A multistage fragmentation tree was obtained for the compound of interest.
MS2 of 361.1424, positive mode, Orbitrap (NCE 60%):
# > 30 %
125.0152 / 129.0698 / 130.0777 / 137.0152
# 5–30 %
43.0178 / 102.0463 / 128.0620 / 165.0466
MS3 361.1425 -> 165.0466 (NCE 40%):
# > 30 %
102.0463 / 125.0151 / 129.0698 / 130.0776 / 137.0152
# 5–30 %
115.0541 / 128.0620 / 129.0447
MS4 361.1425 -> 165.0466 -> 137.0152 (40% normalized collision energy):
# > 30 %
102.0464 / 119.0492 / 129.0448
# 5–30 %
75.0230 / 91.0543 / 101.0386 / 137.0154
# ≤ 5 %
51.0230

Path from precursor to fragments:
C18H22ClN4O2+ -(C8H12N4O2)-> C10H10Cl+ -(C2H4)-> C8H6Cl+
Question: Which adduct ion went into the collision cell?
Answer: [M+H]+
Question: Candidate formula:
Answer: C18H21ClN4O2
Question: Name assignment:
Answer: N-[1-(4-chlorophenyl)cyclobutyl]-1-[(3-methyloxetan-3-yl)methyl]-1H-1,2,3-triazole-4-carboxamide
Question: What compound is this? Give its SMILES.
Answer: CC1(Cn2cc(C(=O)NC3(c4ccc(Cl)cc4)CCC3)nn2)COC1
